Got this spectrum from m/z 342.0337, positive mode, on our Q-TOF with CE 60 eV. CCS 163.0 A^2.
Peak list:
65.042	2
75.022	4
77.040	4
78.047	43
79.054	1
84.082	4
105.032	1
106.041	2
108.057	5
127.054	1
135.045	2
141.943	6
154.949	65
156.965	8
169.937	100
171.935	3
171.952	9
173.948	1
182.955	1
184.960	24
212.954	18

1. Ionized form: [M+H]+
2. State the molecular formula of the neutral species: C14H16BrNO4
3. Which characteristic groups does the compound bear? carboxylic acid; amide; methoxy; benzene ring; aryl bromide
4. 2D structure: COc1ccc(Br)c(C(=O)NC(C)(C(=O)O)C2CC2)c1
